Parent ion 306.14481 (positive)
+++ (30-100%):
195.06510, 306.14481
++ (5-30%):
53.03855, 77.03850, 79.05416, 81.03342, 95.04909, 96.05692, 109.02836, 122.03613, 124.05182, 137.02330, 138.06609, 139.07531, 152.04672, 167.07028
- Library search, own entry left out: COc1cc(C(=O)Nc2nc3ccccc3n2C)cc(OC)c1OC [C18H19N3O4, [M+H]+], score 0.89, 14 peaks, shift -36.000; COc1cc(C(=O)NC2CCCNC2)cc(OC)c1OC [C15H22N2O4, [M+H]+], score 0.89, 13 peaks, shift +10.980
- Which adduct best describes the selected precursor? [M+H]+
- neutral_monoisotopic_mass: 305.1376
- Determine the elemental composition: C15H19N3O4
- Precursor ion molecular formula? C15H20N3O4+
- Tentative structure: COc1cc(C(=O)Nc2cc(C)nn2C)cc(OC)c1OC
- Instrument: Orbitrap ID-X, MSn scans merged into one pseudo-MS2
- Energy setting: merged NCE 20/30/40/60
